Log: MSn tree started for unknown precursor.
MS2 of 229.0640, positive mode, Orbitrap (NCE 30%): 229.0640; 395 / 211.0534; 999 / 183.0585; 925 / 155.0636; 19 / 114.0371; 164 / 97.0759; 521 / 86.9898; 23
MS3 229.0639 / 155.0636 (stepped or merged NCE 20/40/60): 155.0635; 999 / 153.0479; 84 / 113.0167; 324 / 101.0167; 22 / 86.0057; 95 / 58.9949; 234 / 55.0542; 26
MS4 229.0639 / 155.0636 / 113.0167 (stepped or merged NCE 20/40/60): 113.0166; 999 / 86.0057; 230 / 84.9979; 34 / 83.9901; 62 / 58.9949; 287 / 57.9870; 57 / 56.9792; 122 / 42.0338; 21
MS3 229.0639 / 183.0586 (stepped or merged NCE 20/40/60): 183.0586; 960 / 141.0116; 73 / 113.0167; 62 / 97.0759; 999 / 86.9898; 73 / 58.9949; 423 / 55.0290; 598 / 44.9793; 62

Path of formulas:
C9H13N2O3S+, minus C2H2O3 gives C7H11N2S+, minus C3H6 gives C4H5N2S+
C9H13N2O3S+, minus CH2O2 gives C8H11N2OS+
PRECURSOR_TYPE:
[M+H]+
Q: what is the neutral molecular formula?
C9H12N2O3S
Compound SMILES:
O=C(O)CC1SC(N2CCCC2)=NC1=O
